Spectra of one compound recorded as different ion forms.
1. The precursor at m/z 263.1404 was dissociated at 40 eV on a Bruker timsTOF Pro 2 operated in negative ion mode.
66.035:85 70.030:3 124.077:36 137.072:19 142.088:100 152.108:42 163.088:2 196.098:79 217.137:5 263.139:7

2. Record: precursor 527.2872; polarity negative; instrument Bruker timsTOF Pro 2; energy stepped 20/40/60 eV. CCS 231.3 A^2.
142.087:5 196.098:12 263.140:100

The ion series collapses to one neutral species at 264.1477 from 263.1404 as [M-H]-; 264.1472 from 527.2872 as [2M-H]-.
{"formula": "C14H20N2O3", "fragments": "from the [M-H]- precursor, 196.098 C10H14NO3-, 152.108 C9H14NO-, 142.088 C7H12NO2-, 124.077 C7H10NO-, 66.035 C4H4N-", "smiles": "n1(CCC(=O)NC2CCC(C(=O)O)CC2)cccc1"}
